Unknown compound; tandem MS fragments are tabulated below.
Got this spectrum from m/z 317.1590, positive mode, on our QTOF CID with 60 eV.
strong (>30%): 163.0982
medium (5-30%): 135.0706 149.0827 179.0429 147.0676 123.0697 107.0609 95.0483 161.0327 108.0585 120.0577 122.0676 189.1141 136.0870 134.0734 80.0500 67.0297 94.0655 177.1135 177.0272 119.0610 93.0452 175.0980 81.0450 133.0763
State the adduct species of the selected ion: [M+H]+. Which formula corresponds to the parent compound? C14H19F3N4O. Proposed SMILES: N(c1cc(N2CC(C(F)(F)F)OC(C)(C)C2)ncn1)C1CC1. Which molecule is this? N-cyclopropyl-6-[2,2-dimethyl-6-(trifluoromethyl)morpholin-4-yl]pyrimidin-4-amine.
